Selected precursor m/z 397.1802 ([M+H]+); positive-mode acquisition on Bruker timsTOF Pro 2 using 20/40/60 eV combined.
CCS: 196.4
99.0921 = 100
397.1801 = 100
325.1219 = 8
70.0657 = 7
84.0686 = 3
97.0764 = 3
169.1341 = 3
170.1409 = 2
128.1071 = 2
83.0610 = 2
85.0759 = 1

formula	C19H28N2O5S
smiles	CC(C)c1ccc(C(=O)O)cc1S(=O)(=O)N1CCN(CC2CCOC2)CC1
name	3-({4-[(oxolan-3-yl)methyl]piperazin-1-yl}sulfonyl)-4-(propan-2-yl)benzoic acid
